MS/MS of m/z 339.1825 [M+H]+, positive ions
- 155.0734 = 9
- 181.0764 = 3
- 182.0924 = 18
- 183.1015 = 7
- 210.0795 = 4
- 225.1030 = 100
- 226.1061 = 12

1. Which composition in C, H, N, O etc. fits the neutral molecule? C19H22N4O2
2. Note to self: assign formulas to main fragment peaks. 225.1030 C14H13N2O+; 210.0795 C13H10N2O+; 183.1015 C8H13N3O2+; 182.0924 C8H12N3O2+; 155.0734 C11H9N+
3. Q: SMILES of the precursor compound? CC(NC(=O)N1CCNC(=O)C1C)c1ccc(-c2ccncc2)cc1
4. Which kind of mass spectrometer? Bruker timsTOF Pro 2
5. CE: 40 eV
6. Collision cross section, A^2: 194.7
